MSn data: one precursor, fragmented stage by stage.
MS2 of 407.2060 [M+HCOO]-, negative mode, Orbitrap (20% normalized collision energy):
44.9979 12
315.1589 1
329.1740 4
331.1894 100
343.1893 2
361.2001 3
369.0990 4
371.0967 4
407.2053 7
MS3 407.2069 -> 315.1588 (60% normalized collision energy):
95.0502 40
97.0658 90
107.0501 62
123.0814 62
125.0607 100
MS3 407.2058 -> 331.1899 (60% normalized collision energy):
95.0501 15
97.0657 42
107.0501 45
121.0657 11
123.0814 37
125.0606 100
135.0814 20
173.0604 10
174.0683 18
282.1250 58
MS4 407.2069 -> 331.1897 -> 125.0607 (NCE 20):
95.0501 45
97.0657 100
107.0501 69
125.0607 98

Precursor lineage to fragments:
C22H31O7- -(C3H8O3)-> C19H23O4-
C22H31O7- -(C2H4O3)-> C20H27O4- -(C13H18O2)-> C7H9O2-
Question: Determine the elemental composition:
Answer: C21H30O5
Question: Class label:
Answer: Hydroxysteroids
Question: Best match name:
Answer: hydrocortisone
Question: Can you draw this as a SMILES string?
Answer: CC12CCC(=O)C=C1CCC1C2C(O)CC2(C)C1CCC2(O)C(=O)CO
Question: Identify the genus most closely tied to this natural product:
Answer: Homo
